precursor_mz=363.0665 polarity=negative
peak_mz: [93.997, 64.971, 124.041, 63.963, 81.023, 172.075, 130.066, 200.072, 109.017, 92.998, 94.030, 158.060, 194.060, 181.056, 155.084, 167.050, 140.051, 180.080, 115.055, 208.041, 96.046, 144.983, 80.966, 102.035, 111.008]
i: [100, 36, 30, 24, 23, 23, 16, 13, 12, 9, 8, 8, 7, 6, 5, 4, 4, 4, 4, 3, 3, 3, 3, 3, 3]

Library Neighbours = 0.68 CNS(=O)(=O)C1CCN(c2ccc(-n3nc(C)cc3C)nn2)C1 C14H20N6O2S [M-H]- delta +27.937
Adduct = [M-H]-
Neutral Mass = 364.0729
Formula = C16H16N2O6S
Fragments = 124.041 C6H6NO2-; 93.997 CH4NO2S-; 64.971 HO2S-
Rdbe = 10
Smiles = CNS(=O)(=O)c1ccc(C(=O)N2Cc3ccccc3CC2C(=O)O)o1
Instrument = Bruker timsTOF Pro 2
Collision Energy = 60 eV
Ccs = 176.8
